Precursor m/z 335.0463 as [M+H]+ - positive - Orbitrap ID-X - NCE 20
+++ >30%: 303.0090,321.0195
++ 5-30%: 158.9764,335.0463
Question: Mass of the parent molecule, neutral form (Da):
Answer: 334.0388
Question: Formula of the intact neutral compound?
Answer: C15H12Cl2N4O
Question: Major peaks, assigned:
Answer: 303.0090 C15H9Cl2N2O+, 158.9764 C7H5Cl2+
Question: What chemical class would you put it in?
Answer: Indazoles
Question: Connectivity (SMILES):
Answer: NNC(=O)c1nn(Cc2ccc(Cl)cc2Cl)c2ccccc12
Question: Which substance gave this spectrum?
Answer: Adjudin
